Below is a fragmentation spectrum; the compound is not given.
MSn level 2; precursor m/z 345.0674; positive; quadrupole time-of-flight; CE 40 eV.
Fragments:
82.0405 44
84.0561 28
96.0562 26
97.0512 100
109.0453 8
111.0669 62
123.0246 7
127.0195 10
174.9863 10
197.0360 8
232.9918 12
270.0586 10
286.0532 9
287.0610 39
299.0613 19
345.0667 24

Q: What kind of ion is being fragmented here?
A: [M+H]+
Q: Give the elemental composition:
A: C12H13FN4O5S
Q: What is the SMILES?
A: n1cc(CNS(=O)(=O)c2ccc(OCC(=O)O)c(F)c2)n(C)n1
